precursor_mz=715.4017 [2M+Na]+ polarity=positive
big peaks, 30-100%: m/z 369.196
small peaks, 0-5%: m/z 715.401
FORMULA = C20H27FN2O2
INSTRUMENT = Bruker timsTOF Pro 2
COLLISION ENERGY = 20 eV
CCS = 264.6
